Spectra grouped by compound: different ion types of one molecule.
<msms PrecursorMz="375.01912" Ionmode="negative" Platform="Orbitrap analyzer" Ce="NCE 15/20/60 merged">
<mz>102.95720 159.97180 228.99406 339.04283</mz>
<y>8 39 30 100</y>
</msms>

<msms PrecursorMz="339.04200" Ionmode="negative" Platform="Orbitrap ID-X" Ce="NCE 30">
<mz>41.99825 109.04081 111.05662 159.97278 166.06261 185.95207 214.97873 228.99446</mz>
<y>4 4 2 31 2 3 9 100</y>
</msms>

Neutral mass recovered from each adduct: 340.0497 from 375.01912 as [M+Cl]-, 340.0493 from 339.04200 as [M-H]-.
Based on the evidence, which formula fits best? C14H14Cl2N4O2. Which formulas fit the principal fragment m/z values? from the [M+Cl]- precursor, 339.04283 C14H13Cl2N4O2-; 228.99406 C9H7Cl2N2O-. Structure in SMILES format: Cc1noc(C2CN(CC(=O)Nc3ccc(Cl)c(Cl)c3)C2)n1.
